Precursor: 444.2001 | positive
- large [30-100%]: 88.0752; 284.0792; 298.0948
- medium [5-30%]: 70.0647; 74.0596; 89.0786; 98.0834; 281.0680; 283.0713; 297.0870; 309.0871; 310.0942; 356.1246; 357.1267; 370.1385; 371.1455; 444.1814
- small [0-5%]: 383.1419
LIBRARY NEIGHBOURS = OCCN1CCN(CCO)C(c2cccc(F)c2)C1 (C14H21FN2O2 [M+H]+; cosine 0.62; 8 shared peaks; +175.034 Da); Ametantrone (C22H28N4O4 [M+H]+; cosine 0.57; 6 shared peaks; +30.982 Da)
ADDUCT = [M]+
CANDIDATE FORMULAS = C22H28N4O6 (-0.5 ppm), C10H28F4N10O3S (+0.9 ppm), C15H31ClF2N8OS (+1.9 ppm), C18H35F2N2O4PS (-3.8 ppm), C12H29FN10O5S (-4.6 ppm); 77 CHNOPSFCl formulas within 5 ppm
FORMULA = C22H28N4O6
FRAGMENTS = 298.0948 C16H14N2O4+, 284.0792 C15H12N2O4+, 88.0752 C4H10NO+
CLASS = Anthracenes / Anthraquinones
NAME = mitoxantrone
SMILES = O=C1c2c(O)ccc(O)c2C(=O)c2c(NCCNCCO)ccc(NCCNCCO)c21
INSTRUMENT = Orbitrap ID-X
COLLISION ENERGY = NCE 30
